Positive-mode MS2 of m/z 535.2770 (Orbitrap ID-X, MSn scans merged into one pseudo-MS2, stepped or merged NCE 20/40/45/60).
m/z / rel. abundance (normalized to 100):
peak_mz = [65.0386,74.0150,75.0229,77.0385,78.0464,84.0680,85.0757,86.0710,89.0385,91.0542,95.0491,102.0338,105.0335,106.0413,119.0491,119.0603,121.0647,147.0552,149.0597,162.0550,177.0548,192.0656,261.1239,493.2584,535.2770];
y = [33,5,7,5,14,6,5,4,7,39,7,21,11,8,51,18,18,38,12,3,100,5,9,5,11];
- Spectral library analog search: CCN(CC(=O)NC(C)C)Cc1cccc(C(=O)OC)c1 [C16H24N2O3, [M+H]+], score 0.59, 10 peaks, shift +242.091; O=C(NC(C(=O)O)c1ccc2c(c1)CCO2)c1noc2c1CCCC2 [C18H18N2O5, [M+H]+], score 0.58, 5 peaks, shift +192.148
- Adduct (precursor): [M+H]+
- Calculate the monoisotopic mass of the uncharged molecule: 534.2703
- Formula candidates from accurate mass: C33H40FO3P (-0.3 ppm), C27H34N8O4 (-1.1 ppm), C26H38F4N2O5 (-3.7 ppm), C24H44Cl2N6OS (+4.3 ppm), C26H44ClF5OS (-4.6 ppm); 147 CHNOPSFCl formulas within 5 ppm
- Give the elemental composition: C27H34N8O4
- Calculated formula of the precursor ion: C27H35N8O4+
- Neutral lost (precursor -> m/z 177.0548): C17H26N8O
- Top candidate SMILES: C1CN(C(=O)c2cc(CN3CCN(C(=N)N)CC3)cc(C(=O)OC)c2)CCN1C(=O)c1ccc(C(=N)N)cc1
